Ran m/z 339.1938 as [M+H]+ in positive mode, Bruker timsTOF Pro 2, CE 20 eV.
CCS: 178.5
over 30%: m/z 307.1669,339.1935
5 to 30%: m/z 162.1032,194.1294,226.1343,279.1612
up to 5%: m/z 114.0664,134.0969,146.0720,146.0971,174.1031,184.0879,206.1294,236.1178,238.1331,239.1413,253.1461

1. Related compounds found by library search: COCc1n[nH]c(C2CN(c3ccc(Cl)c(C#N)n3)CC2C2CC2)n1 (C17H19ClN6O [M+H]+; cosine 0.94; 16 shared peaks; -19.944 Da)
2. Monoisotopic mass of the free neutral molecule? 338.1855
3. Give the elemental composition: C18H22N6O
4. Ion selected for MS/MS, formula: C18H23N6O+
5. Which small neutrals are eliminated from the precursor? CH4O (methanol) to 307.1669
6. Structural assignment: COCc1n[nH]c(C2CN(c3nc(C#N)ccc3C)CC2C2CC2)n1
